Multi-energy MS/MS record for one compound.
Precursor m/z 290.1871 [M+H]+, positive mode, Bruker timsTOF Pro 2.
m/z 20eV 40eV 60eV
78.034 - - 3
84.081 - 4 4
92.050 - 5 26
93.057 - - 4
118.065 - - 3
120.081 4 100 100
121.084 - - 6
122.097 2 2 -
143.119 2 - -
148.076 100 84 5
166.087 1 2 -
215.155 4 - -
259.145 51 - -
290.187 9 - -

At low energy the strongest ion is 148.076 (C9H10NO+), but at high energy 120.081 (C8H10N+) outgrows it.
Question: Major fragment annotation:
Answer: 259.145 C15H19N2O2+, 148.076 C9H10NO+, 120.081 C8H10N+, 92.050 C6H6N+
Question: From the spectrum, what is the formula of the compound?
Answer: C16H23N3O2
Question: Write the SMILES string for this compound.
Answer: CNC(=O)C1CCCCN1C(=O)CCCc1ccccn1
Question: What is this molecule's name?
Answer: N-methyl-1-[4-(pyridin-2-yl)butanoyl]piperidine-2-carboxamide
